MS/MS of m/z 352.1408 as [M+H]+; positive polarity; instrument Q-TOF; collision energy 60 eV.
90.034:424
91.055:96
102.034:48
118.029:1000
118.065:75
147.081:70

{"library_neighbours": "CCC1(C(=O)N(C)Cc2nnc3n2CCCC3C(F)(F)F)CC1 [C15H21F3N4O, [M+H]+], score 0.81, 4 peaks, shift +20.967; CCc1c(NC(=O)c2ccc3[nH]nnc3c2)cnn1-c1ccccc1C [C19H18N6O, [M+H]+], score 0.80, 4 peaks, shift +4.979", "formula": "C18H17N5O3", "fragments": "118.065 C8H8N+; 118.029 C7H4NO+; 102.034 C7H4N+; 91.055 C7H7+; 90.034 C6H4N+", "groups": "amide; benzene ring", "smiles": "CCn1nnc2cc(C(=O)N3CC(C(N)=O)Oc4ccccc43)ccc21"}
